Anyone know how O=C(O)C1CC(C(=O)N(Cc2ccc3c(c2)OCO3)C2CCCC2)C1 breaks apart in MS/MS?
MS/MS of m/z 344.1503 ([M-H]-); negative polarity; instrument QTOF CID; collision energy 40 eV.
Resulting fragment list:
strong (>30%): 121.0294 [C7H5O2-] 188.1083 [C12H14NO-]
medium (5-30%): 232.0969 [C13H14NO3-] 344.1504 [C19H22NO5-] 91.0185 [C6H3O-] 93.0349 [C6H5O-] 148.0400 [C8H6NO2-] 120.0456 [C7H6NO-] 218.1147 71.0131 [C3H3O2-] 176.0700 [C10H10NO2-] 83.0508 [C5H7O-]
